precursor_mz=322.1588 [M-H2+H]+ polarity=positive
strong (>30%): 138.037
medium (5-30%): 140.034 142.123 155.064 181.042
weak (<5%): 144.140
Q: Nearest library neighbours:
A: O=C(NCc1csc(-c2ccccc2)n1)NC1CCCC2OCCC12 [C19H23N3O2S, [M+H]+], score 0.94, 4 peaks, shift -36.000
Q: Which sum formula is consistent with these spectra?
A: C16H25N3O2S
Q: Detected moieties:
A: urea, thiazole
Q: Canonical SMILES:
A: CC(C)C1OCCC1CNC(=O)NC(c1nccs1)C1CC1
Q: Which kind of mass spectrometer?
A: Bruker timsTOF Pro 2
Q: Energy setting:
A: 20 eV
Q: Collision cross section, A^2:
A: 173.5
